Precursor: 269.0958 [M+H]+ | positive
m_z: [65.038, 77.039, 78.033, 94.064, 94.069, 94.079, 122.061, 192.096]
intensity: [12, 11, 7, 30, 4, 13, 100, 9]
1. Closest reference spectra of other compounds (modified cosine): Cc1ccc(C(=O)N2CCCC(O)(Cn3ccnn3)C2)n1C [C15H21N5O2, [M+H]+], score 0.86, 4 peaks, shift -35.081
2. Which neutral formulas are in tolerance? C12H16N2O3S (+1.3 ppm), C10H18F2N2S2 (+2.2 ppm), C9H14F2N2O5 (+5.4 ppm), C8H15F2N4O2P (-5.8 ppm); 29 CHNOPSFCl formulas within 10 ppm
3. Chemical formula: C12H16N2O3S
4. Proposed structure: Cc1ccc(C(=O)NC2(C(=O)O)CCSC2)n1C
5. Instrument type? Bruker timsTOF Pro 2
6. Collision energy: 60 eV
7. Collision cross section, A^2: 157.1
